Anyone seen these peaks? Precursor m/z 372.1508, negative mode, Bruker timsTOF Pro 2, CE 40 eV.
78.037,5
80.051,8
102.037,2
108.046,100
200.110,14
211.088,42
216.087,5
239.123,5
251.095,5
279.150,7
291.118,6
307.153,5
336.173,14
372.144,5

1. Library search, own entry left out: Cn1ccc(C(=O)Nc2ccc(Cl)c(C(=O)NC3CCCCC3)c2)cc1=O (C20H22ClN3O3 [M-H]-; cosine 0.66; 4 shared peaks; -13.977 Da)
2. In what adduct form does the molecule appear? [M-H]-
3. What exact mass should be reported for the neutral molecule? 373.1557
4. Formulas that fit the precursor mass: C20H24ClN3O2 (+6.4 ppm), C19H24N3O3P (+6.8 ppm), C15H25Cl2N7 (+8.6 ppm), C16H22F3N5S (+8.8 ppm); 75 CHNOPSFCl formulas within 10 ppm
5. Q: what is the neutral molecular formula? C20H24ClN3O2
6. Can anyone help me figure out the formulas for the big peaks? 336.173 C20H22N3O2-; 211.088 C13H11N2O-; 200.110 C13H14NO-; 108.046 C6H6NO-; 80.051 C5H6N-
7. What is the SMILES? c1cc(NCc2ccn(C)c(=O)c2)cc(Cl)c1C(=O)N1CCCCC1C
